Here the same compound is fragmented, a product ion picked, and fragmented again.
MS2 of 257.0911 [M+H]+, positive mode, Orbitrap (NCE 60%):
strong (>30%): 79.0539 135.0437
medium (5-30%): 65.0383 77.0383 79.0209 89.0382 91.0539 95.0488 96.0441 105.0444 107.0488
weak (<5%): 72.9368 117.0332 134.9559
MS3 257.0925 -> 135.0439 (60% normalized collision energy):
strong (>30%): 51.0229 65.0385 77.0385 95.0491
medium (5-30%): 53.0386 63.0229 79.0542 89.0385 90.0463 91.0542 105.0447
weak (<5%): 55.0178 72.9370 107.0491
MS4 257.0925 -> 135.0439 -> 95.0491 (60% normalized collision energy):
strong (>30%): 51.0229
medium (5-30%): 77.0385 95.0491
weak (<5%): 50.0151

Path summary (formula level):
C14H13N2O3+ -(C6H6N2O)-> C8H7O2+ -(C2O)-> C6H7O+
{"formula": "C14H12N2O3", "smiles": "O=C(O)c1cccc(CNC(=O)c2ccccn2)c1"}
